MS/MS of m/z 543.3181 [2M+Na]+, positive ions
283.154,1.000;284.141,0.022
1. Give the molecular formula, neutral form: C14H20N4O
2. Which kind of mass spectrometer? Bruker timsTOF Pro 2
3. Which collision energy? 40 eV
4. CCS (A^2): 237.0
